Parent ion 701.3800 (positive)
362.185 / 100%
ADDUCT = [2M+Na]+
FORMULA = C20H25N3O2
INSTRUMENT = Bruker timsTOF Pro 2
COLLISION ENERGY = 40 eV
CCS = 268.8
